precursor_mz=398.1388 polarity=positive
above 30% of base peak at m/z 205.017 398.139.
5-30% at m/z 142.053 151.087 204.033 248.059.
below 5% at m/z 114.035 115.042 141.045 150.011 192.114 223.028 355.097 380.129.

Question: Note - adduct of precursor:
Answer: [M+H]+
Question: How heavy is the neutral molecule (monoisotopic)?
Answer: 397.1306
Question: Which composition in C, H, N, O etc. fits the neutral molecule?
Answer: C20H20ClN5O2
Question: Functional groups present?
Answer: amide; methoxy; benzene ring; pyridine; piperazine; pyrazole; aryl chloride
Question: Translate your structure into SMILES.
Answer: c1(Cl)ccccc1-n1ccc(C(=O)N2CCN(c3cc(OC)ccn3)CC2)n1
Question: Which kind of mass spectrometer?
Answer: Bruker timsTOF Pro 2
Question: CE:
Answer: stepped 20/40/60 eV
Question: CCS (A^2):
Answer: 187.6
